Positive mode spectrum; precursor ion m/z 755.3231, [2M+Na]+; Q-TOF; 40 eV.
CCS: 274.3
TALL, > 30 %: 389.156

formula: C18H21F3N4O
fragments: 389.156 C18H21F3N4NaO+
